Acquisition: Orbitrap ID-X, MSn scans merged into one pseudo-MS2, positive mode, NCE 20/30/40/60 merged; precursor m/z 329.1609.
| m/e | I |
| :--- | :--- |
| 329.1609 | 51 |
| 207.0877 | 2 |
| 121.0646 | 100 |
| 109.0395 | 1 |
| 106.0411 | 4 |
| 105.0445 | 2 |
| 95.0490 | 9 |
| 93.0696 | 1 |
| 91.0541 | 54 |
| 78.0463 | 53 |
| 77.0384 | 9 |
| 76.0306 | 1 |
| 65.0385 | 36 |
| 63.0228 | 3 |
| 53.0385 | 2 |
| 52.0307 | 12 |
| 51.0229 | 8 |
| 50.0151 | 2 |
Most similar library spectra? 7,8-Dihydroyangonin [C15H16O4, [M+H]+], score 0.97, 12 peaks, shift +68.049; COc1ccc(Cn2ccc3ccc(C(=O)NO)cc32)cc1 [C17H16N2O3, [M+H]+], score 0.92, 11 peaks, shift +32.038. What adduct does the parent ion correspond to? [M+H]+. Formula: C17H20N4O3. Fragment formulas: 121.0646 C8H9O+; 91.0541 C7H7+; 78.0463 C6H6+. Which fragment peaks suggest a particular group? 91.0541 = benzyl/tropylium; 77.0384 = phenyl. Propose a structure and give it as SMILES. c1(C(=O)NCc2cccc(OC)c2)cc(N2CCOCC2)ncn1.
